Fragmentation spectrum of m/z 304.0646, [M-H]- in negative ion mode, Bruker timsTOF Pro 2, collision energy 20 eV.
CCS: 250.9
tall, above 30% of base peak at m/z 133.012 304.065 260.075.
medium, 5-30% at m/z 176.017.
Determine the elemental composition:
C15H15NO4S
Peak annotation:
260.075 C14H14NO2S-, 176.017 C9H6NOS-, 133.012 C8H5S-
Canonical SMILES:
COC1(C(=O)O)CCN(C(=O)c2csc3ccccc23)C1
Best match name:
1-(1-benzothiophene-3-carbonyl)-3-methoxypyrrolidine-3-carboxylic acid
